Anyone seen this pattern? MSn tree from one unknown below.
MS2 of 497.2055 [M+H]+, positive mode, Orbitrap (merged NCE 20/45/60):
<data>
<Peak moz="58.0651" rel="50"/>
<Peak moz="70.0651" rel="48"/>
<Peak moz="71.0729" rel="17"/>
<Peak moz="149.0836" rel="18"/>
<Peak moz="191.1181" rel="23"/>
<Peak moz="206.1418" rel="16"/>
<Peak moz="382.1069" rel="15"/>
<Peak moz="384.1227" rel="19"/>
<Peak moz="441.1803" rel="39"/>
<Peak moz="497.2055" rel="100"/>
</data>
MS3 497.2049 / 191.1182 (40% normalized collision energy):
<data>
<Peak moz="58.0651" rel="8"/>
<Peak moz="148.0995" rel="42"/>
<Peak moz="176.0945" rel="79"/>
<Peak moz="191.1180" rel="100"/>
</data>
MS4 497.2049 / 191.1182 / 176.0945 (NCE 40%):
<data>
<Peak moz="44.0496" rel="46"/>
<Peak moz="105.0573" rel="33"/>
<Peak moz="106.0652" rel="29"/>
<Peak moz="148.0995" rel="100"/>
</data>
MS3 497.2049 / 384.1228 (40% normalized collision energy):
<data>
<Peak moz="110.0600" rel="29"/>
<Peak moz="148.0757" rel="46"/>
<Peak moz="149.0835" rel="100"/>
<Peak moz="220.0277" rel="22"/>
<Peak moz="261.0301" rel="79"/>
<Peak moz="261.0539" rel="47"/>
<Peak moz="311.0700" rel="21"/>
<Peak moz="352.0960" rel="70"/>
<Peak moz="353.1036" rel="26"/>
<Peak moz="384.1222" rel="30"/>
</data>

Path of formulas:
C25H30ClN6O3+, minus C14H15ClN4O2 gives C11H15N2O+, minus CH3 gives C10H12N2O+
C25H30ClN6O3+, minus C6H11NO gives C19H19ClN5O2+
1. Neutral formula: C25H29ClN6O3
2. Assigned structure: CCC(=O)Nc1cccc(Oc2nc(Nc3ccc(N4CCN(C)CC4)cc3OC)ncc2Cl)c1
